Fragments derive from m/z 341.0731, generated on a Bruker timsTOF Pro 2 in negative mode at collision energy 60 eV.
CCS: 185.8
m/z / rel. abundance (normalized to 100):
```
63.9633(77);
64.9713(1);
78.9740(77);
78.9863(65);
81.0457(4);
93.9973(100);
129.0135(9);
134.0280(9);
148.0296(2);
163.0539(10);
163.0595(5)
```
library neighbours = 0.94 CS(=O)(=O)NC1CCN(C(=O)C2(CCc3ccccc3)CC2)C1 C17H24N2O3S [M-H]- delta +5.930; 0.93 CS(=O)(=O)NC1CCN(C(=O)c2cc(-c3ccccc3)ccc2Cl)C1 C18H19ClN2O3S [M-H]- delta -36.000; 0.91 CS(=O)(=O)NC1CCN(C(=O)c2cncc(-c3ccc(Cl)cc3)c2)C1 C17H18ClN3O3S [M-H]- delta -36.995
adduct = [M-H]-
neutral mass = 342.0805
formula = C15H19ClN2O3S
fragments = 134.0280 C4H8NO2S-; 129.0135 C4H5N2OS-; 93.9973 CH4NO2S-; 81.0457 C4H5N2-; 78.9863 CH3O2S-; 78.9740 HNO2S-; 63.9633 O2S-
smiles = CS(=O)(=O)NC1CCN(C(=O)C2CC2c2ccc(Cl)cc2)C1
